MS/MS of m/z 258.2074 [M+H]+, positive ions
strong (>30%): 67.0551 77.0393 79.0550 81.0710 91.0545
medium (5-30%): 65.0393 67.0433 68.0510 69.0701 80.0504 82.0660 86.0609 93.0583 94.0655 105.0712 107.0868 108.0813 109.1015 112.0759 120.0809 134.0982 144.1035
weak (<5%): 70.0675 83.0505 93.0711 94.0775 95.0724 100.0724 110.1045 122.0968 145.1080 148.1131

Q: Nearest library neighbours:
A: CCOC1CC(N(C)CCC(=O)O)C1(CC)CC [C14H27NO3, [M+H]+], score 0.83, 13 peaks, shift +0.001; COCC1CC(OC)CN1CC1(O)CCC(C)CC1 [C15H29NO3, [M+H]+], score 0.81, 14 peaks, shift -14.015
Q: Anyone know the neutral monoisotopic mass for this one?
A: 257.1991
Q: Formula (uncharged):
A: C14H27NO3
Q: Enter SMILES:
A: COC1CC(CO)N(CC2(O)CCC(C)CC2)C1
Q: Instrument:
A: Bruker timsTOF Pro 2
Q: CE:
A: 60 eV
